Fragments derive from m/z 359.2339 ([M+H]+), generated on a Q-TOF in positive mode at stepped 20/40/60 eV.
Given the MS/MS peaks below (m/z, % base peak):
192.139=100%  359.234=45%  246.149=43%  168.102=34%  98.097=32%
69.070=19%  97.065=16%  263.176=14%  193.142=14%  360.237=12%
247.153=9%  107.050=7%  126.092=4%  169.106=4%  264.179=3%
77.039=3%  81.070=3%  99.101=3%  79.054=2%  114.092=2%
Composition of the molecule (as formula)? C21H30N2O3. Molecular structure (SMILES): O=C(NCCC(=O)N1CCC(COc2ccccc2)CC1)C1CCCC1.
